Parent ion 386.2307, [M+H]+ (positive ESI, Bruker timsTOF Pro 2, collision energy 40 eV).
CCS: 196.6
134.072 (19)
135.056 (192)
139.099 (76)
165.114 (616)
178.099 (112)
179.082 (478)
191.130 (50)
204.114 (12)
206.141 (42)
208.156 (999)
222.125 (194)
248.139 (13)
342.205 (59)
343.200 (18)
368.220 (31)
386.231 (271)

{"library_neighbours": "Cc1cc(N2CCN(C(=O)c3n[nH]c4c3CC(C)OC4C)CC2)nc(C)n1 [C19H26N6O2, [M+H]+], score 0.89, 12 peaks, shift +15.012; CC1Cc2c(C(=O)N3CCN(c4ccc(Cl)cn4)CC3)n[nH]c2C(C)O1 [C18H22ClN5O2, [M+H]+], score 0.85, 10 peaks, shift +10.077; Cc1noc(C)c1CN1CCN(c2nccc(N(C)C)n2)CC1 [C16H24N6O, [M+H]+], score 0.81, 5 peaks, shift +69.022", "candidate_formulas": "C19H27N7O2 (+2.1 ppm), C16H31N7O2S (-6.7 ppm), C13H32FN7O3S (-9.6 ppm); 46 CHNOPSFCl formulas within 10 ppm", "formula": "C19H27N7O2", "smiles": "CC1Cc2c(C(=O)N3CCN(c4ccnc(N(C)C)n4)CC3)n[nH]c2C(C)O1"}
